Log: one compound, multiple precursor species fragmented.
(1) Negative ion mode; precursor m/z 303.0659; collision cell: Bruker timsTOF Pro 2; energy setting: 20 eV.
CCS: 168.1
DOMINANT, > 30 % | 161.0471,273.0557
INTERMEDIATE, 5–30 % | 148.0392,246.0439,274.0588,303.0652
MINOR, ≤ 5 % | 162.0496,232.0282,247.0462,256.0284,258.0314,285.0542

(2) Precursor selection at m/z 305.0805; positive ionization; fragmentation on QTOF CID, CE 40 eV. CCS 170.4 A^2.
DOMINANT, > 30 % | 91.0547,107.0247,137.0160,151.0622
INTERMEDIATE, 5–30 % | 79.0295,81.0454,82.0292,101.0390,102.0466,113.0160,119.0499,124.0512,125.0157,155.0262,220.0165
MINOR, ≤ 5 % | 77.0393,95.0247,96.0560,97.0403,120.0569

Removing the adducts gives 304.0732 from 303.0659 as [M-H]-, 304.0732 from 305.0805 as [M+H]+.
Which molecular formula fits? C14H13ClN4O2
Fragmentation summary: from the [M+H]+ precursor, 151.0622 C6H7N4O+; 137.0160 C8H6Cl+; 102.0466 C8H6+; 101.0390 C8H5+; 91.0547 C7H7+
Assigned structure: Cc1noc2ncnc(NC(CO)c3cccc(Cl)c3)c12
